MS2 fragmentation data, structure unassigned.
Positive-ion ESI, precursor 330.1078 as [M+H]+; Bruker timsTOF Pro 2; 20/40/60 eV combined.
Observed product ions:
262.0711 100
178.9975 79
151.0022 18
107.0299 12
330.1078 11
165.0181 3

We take [M+H]+, so the intact neutral weighs 330.1078 - 1.0073 = 329.1005 Da.
How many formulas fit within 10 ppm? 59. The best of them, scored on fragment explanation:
C14H17F2N3O2S -1.3 ppm, 100%
C17H16FN3OS +2.2 ppm, 100%
C15H21FNO2PS -2.9 ppm, 100%
C11H18F3N3O3S -4.8 ppm, 100%
On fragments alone C17H16FN3OS and C14H17F2N3O2S are a draw. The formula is C17H16FN3OS (+2.2 ppm, RDBE 11).
Major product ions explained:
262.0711 C14H13FNOS+, loss of C3H4N2
178.9975 C9H4FOS+, loss of C8H13N3
151.0022 C8H4FS+, loss of C9H13N3O
Everything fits 1-{[1-(5-fluoro-1-benzothiophene-2-carbonyl)pyrrolidin-2-yl]methyl}-1H-pyrazole, C17H16FN3OS, SMILES O=C(c1cc2cc(F)ccc2s1)N1CCCC1Cn1cccn1.
